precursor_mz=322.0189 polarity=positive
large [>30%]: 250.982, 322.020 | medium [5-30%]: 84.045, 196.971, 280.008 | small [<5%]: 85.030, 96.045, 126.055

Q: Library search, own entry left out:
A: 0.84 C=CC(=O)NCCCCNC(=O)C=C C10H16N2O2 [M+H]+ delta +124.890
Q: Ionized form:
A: [M+H]+
Q: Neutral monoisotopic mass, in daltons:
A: 321.0113
Q: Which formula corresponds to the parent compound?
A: C13H12BrN3O2
Q: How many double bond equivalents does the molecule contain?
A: 9
Q: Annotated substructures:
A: amide; benzene ring; aryl bromide
Q: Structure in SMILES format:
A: CC(=O)N1CC(c2nc(-c3ccccc3Br)no2)C1
Q: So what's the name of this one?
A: 1-{3-[3-(2-bromophenyl)-1,2,4-oxadiazol-5-yl]azetidin-1-yl}ethan-1-one
Q: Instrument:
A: Bruker timsTOF Pro 2
Q: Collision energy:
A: 20 eV
Q: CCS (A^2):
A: 168.1
